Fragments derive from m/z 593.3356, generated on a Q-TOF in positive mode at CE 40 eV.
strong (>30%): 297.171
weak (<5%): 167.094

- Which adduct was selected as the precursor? [2M+H]+
- Empirical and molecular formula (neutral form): C17H20N4O
- Interpreted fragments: 297.171 C17H21N4O+
- Detected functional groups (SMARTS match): amide, benzene ring
- SMILES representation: CC1(NC(=O)C2CCc3nncn3C2)Cc2ccccc2C1
- Assigned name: N-(2-methyl-2,3-dihydro-1H-inden-2-yl)-5H,6H,7H,8H-[1,2,4]triazolo[4,3-a]pyridine-6-carboxamide
